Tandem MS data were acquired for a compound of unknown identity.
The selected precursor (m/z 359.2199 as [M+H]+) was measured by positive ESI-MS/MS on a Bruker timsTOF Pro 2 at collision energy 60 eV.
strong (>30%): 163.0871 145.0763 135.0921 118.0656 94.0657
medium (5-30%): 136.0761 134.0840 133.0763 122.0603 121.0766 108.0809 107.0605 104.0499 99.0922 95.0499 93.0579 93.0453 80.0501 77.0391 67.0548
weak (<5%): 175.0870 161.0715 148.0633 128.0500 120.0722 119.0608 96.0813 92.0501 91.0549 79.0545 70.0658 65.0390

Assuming [M+H]+, what neutral mass results? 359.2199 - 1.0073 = 358.2126 Da.
Even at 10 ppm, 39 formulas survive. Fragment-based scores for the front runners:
C15H27FN6O3 -0.7 ppm, 78%
C16H31N4O3P -2.1 ppm, 78%
C18H26N6O2 +2.5 ppm, 99%
C13H27ClN10 +4.9 ppm, 78%
C15H30N6O2S -6.9 ppm, 79%
Top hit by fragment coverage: C18H26N6O2 [+2.5 ppm, RDBE 9]
Proposed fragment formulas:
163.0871 C9H11N2O+, loss of C9H16N4O
145.0763 C9H9N2+, loss of C9H18N4O2
135.0921 C8H11N2+, loss of C10H16N4O2
133.0763 C8H9N2+, loss of C10H18N4O2
118.0656 C8H8N+, loss of C10H19N5O2
Substructures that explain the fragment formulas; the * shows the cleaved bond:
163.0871 *C(=O)c1cnc(C)nc1C(C)C
135.0921 *c1cnc(C)nc1C(C)C
133.0763 *c1cnc(C)nc1C(C)C
These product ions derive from C(C)c1nc(CN2CCN(C(=O)c3cnc(C)nc3C(C)C)CC2)no1, molecular formula C18H26N6O2.
